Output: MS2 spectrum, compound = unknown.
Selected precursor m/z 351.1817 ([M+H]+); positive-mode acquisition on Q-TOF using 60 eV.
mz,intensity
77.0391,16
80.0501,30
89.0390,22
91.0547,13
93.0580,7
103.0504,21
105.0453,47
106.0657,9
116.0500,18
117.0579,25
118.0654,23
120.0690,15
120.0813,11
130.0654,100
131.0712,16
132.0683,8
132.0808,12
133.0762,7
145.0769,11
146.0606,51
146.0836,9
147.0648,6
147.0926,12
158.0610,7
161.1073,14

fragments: 146.0606 C9H8NO+; 130.0654 C9H8N+; 117.0579 C8H7N+; 105.0453 C6H5N2+; 80.0501 C5H6N+
formula: C20H22N4O2
smiles: COc1cc(CNCC2CC(=O)N(C)C2c2ccncc2)ccc1C#N
